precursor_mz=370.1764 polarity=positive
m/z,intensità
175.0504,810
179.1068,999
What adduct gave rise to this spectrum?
[M+H]+
Provide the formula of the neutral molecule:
C20H23N3O4
How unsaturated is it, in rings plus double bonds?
11
Output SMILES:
COc1cc(C)c(C(C)NC(=O)c2ccc3[nH]c(=O)n(C)c3c2)cc1OC
Assigned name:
N-[1-(4,5-dimethoxy-2-methylphenyl)ethyl]-3-methyl-2-oxo-2,3-dihydro-1H-1,3-benzodiazole-5-carboxamide
Instrument:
Orbitrap ID-X
Energy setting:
20% (normalized)
